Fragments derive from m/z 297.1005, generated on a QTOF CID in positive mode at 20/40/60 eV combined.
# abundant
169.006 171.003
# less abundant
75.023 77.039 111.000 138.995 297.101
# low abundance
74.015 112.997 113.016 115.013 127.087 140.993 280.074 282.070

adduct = [M+H]+
candidate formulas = C14H17ClN2O3 (+1.5 ppm), C12H19ClF2N2S (+2.3 ppm), C12H13FN4O4 (+3.9 ppm), C20H12N2O (-5.9 ppm); 41 CHNOPSFCl formulas within 10 ppm
formula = C14H17ClN2O3
rdbe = 7
smiles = NC(=O)C1CCN(Cc2cc(Cl)c3c(c2)OCO3)CC1
